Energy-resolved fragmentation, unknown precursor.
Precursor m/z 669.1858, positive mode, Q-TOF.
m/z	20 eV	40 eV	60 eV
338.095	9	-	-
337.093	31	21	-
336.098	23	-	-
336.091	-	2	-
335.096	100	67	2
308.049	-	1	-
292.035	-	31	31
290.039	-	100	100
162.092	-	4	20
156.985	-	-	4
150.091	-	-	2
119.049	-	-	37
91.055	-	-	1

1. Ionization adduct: [2M+H]+
2. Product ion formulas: 335.096 C17H17ClFN2O2+; 162.092 C10H12NO+; 119.049 C8H7O+
3. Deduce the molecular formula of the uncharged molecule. C17H16ClFN2O2
4. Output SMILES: CCNC(=O)c1cccc(CNC(=O)c2cc(Cl)ccc2F)c1
